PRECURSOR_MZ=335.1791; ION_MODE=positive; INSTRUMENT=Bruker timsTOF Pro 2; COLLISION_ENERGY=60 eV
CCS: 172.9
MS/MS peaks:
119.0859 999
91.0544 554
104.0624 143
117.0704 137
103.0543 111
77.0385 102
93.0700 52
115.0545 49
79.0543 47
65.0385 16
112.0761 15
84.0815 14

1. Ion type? [M+H]+
2. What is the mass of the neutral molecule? 334.1715
3. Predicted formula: C18H26N2O2S
4. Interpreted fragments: 119.0859 C9H11+; 117.0704 C9H9+; 104.0624 C8H8+; 103.0543 C8H7+; 93.0700 C7H9+; 91.0544 C7H7+; 79.0543 C6H7+; 77.0385 C6H5+
5. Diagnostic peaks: 91.0544 = benzyl/tropylium; 77.0385 = phenyl
6. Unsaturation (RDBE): 7
7. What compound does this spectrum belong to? 1-(2-{[(2,5-dimethylphenyl)methyl]sulfanyl}propanoyl)piperidine-4-carboxamide
8. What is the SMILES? Cc1ccc(C)cc1CSC(C)C(=O)N1CCC(C(N)=O)CC1
